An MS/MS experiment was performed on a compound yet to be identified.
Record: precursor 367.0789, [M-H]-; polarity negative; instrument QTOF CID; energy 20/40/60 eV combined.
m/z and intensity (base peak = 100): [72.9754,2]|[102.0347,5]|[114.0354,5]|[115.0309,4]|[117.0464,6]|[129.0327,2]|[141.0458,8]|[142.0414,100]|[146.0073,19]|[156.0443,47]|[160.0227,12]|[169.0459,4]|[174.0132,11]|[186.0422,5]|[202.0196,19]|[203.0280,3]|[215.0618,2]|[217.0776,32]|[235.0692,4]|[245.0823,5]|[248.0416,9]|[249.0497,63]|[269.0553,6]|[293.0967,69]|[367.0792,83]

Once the [M-H]- adduct is accounted for, M = 367.0789 + 1.0073 = 368.0862 Da.
Accurate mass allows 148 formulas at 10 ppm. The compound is C17H13FN6OS (+1.7 ppm, 14 rings plus double bonds).
Peak-by-peak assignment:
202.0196 C8H4N5S-, loss of C9H8FNO
160.0227 C9H6NS-, loss of C8H6FN5O
114.0354 C8H4N-, loss of C9H8FN5OS
102.0347 C7H4N-, loss of C10H8FN5OS
For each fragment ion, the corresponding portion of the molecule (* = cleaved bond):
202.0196 *Sc1nc2ccccc2c2nnnn12
102.0347 *NCc1ccccc1*
Confirmed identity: N-[(2-fluorophenyl)methyl]-2-{[1,2,3,4]tetrazolo[1,5-c]quinazolin-5-ylsulfanyl}acetamide, C17H13FN6OS, O=C(CSc1nc2ccccc2c2nnnn12)NCc1ccccc1F
